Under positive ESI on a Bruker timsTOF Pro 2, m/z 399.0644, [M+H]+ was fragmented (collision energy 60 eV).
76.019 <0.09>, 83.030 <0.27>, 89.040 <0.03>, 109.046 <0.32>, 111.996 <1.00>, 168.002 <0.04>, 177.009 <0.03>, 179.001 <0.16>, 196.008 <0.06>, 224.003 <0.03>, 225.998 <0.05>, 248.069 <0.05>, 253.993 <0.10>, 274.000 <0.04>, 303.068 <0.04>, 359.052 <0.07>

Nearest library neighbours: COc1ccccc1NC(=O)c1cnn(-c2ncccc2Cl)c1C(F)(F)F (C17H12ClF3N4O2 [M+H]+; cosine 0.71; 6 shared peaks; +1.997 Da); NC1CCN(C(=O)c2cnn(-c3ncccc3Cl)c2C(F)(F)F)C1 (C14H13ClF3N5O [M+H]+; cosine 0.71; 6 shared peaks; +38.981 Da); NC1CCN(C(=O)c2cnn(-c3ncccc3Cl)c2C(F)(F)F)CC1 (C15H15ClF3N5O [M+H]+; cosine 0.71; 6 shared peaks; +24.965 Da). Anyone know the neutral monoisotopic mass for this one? 398.0558. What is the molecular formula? C17H11ClF4N4O. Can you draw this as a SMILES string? FC(F)(F)c1c(C(=O)Nc2cc(C)ccc2F)cnn1-c1ncccc1Cl.
